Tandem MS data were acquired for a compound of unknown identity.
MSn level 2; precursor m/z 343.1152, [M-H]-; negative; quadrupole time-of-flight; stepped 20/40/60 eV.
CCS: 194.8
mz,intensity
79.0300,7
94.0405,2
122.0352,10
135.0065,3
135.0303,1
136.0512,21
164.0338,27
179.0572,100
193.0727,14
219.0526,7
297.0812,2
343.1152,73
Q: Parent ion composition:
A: C15H15N6O4-
Q: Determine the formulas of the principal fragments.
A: 193.0727 C8H9N4O2-; 179.0572 C7H7N4O2-; 79.0300 C4H3N2-
Q: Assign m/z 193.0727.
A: C8H9N4O2-
Q: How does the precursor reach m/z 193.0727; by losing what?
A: C7H6N2O2
Q: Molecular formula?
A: C15H16N6O4
Q: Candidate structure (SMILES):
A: COc1cccc(NC(=O)Cn2cnc3c2c(=O)n(C)c(=O)n3C)n1
